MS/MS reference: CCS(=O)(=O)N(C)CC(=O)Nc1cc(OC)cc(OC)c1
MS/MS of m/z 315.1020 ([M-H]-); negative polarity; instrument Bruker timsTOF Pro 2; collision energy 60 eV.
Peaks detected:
peaks:
- [63.9635, 8]
- [93.0229, 7]
- [94.0301, 13]
- [107.0390, 2]
- [121.0170, 15]
- [122.0249, 14]
- [137.0485, 60]
- [149.0120, 100]
- [152.0729, 8]
- [164.0356, 66]
CCS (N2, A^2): 175.4
